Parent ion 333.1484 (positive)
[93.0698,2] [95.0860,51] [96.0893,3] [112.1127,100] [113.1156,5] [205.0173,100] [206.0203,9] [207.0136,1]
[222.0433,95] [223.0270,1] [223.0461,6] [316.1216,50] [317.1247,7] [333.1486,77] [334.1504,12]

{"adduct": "[M+H]+", "formula": "C17H21ClN4O", "fragments": "222.0433 C10H9ClN3O+; 205.0173 C10H6ClN2O+; 112.1127 C7H14N+", "smiles": "NCC1CCC(NC(=O)c2ccn(-c3ccc(Cl)cc3)n2)CC1", "instrument": "Bruker timsTOF Pro 2", "collision_energy": "20 eV", "ccs": "188.6"}
